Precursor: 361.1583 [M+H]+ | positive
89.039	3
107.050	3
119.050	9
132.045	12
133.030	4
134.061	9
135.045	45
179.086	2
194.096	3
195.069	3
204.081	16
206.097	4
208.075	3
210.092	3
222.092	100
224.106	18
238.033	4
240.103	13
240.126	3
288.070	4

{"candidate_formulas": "C11H26ClFN6O2S (-0.1 ppm), C19H24N2O3S (+0.7 ppm), C12H30ClN4O2PS (-1.5 ppm); 84 CHNOPSFCl formulas within 10 ppm", "formula": "C19H24N2O3S", "smiles": "CC(C)(C)S(=O)(=O)Cc1cccc(NC(=O)c2cccc(CN)c2)c1", "instrument": "Bruker timsTOF Pro 2", "collision_energy": "40 eV", "ccs": "154.7"}
